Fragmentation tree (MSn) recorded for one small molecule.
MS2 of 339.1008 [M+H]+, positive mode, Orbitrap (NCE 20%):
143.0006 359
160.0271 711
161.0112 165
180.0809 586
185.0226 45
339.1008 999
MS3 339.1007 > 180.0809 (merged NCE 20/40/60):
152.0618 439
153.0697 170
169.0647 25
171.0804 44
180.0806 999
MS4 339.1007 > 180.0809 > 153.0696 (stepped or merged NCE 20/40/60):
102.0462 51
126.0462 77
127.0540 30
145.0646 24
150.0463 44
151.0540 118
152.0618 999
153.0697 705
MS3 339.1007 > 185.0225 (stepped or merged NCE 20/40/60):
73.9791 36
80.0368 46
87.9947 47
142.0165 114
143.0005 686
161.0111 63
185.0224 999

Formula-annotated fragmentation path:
C18H16ClN4O+ -(C5H6ClN3O)-> C13H10N+ -(CHN)-> C12H9+
C18H16ClN4O+ -(C12H10)-> C6H6ClN4O+
formula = C18H15ClN4O
smiles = Cn1cc(Cl)c(C(=O)NN=Cc2ccc3c4c(cccc24)CC3)n1
